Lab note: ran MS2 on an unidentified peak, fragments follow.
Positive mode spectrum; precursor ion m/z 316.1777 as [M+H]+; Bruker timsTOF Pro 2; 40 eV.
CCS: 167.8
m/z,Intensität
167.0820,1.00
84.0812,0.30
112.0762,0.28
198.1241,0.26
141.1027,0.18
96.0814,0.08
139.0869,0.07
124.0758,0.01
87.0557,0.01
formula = C16H21N5O2
smiles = CNC(=O)NCC(=O)N1CCCC1Cn1cnc2ccccc21
